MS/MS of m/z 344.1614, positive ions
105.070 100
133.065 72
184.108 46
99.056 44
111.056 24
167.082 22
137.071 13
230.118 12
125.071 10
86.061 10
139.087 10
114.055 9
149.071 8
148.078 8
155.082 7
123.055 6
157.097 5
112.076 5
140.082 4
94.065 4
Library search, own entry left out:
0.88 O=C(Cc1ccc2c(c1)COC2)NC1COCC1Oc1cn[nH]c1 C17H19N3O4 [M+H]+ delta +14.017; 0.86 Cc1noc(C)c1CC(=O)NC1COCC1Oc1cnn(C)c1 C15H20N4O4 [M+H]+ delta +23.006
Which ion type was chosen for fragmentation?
[M+H]+
Formula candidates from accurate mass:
C18H21N3O4 (+2.7 ppm), C12H23F2N3O6 (-4.0 ppm), C23H21NO2 (-9.0 ppm); 51 CHNOPSFCl formulas within 10 ppm
State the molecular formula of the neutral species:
C18H21N3O4
Note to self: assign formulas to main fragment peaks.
184.108 C8H14N3O2+, 133.065 C9H9O+, 111.056 C5H7N2O+, 105.070 C8H9+, 99.056 C4H7N2O+
What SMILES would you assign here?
Cn1cc(OC2COCC2NC(=O)Cc2ccc3c(c2)COC3)cn1
Which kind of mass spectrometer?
Bruker timsTOF Pro 2
CE:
40 eV
CCS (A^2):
173.2
